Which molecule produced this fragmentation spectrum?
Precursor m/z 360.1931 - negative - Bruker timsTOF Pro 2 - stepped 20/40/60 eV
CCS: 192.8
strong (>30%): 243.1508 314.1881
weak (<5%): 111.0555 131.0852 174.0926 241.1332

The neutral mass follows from [M+HCOO]- as 360.1931 - 44.9982 = 315.1949 Da.
Accurate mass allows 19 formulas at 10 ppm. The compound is C18H25N3O2 (+0.7 ppm, 8 rings plus double bonds).
Consistent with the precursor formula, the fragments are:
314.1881 C18H24N3O2-, loss of formic acid from the adduct (CH2O2)
243.1508 C15H19N2O-, loss of C4H7NO3
131.0852 C10H11-, loss of C9H15N3O4
111.0555 C5H7N2O-, loss of C14H19NO3
Substructures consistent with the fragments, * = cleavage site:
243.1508 *N1CCC(NC(=O)c2ccc(C)c3c2CCC3)C1
131.0852 *c1ccc(C)c2c1CCC2
Pretty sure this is N-ethyl-3-(7-methyl-2,3-dihydro-1H-indene-4-amido)pyrrolidine-1-carboxamide, C18H25N3O2, SMILES CCNC(=O)N1CCC(NC(=O)c2ccc(C)c3c2CCC3)C1.
Mirror-image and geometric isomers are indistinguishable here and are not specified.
